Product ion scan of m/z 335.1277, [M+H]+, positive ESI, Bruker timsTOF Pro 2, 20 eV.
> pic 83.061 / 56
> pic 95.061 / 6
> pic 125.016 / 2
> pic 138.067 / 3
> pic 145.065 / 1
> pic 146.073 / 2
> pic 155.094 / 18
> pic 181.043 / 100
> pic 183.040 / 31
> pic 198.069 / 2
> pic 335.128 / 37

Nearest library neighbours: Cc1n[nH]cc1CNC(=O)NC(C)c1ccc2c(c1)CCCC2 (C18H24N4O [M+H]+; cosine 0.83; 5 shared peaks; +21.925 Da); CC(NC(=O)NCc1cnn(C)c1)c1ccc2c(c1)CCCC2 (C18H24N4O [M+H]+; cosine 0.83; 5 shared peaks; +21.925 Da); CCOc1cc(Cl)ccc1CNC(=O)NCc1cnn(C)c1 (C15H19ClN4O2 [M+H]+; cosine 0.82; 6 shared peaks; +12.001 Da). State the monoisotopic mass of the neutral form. 334.1197. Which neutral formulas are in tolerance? C16H19ClN4O2 (+2.3 ppm), C11H21F3N2O4S (+9.0 ppm), C14H18ClF3N4 (+9.6 ppm), C16H24F2OS2 (-9.7 ppm); 76 CHNOPSFCl formulas within 10 ppm. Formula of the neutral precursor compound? C16H19ClN4O2. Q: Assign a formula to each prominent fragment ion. 181.043 C10H10ClO+, 155.094 C6H11N4O+, 95.061 C5H7N2+, 83.061 C4H7N2+. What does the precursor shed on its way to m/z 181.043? C6H10N4O. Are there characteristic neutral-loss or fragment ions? 125.016 = chlorobenzyl. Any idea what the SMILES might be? Cn1cc(CNC(=O)NC2CCCOc3cc(Cl)ccc32)cn1.
